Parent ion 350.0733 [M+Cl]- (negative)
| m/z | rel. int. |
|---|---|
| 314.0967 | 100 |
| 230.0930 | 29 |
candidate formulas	C16H17N3O2S (-0.8 ppm), C16H14F5N (-2.4 ppm), C11H20F2NO5P (-2.6 ppm), C13H15F2N3O4 (+2.7 ppm); 24 CHNOPSFCl formulas within 5 ppm
formula	C16H17N3O2S
precursor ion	C16H17ClN3O2S-
fragments	314.0967 C16H16N3O2S-, 230.0930 C12H12N3O2-
smiles	O=C(Cn1c(NCCCO)nc2ccccc21)c1cccs1
instrument	Orbitrap ID-X
collision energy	NCE 20
